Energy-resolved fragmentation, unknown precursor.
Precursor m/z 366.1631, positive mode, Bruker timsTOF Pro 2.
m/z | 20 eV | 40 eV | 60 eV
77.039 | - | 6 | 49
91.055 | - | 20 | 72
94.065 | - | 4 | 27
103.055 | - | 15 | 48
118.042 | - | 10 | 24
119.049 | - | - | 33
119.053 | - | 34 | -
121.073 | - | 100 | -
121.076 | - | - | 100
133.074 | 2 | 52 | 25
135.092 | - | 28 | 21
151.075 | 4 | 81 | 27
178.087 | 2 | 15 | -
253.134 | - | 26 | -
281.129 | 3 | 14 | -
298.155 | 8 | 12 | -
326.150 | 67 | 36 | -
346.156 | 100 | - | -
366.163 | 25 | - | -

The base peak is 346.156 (C18H21FN3O3+) when the collision energy is low and 121.076 (C7H9N2+) when it is high.
1. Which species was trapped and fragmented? [M+H]+
2. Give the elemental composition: C18H21F2N3O3
3. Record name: N-{2-[3-(difluoromethoxy)-4-methoxyphenyl]ethyl}-4,5,6,7-tetrahydro-1H-indazole-4-carboxamide
4. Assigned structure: COc1ccc(CCNC(=O)C2CCCc3[nH]ncc32)cc1OC(F)F
